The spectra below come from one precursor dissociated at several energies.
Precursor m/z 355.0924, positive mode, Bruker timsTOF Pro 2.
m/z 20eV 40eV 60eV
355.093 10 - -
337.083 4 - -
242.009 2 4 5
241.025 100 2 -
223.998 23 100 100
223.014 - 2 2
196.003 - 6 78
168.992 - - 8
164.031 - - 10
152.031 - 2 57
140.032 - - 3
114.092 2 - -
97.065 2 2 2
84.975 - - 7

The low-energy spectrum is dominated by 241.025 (C10H7F2N2OS+), the high-energy spectrum by 223.998 (C10H4F2NOS+).
Q: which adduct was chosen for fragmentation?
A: [M+H]+
Q: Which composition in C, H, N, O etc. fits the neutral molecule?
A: C16H16F2N2O3S
Q: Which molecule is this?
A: 2-(2,6-difluorophenyl)-N-[4-(hydroxymethyl)oxan-4-yl]-1,3-thiazole-4-carboxamide
Q: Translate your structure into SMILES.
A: c1ccc(F)c(-c2nc(C(=O)NC3(CO)CCOCC3)cs2)c1F
